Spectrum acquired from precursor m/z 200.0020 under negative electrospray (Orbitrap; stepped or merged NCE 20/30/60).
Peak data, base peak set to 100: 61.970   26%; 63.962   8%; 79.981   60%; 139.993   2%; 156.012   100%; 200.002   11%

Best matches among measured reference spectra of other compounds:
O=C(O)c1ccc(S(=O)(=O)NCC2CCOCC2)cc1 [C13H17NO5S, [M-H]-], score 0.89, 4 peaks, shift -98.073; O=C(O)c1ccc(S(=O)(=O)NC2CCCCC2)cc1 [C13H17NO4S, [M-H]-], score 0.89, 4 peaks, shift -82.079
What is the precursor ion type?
[M-H]-
Which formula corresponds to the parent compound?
C7H7NO4S
To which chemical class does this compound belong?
Benzenesulfonamides
Detected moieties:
carboxylic acid, sulfonamide, benzene ring
Name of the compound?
4-Sulfamoylbenzoic acid
Enter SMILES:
NS(=O)(=O)c1ccc(C(=O)O)cc1
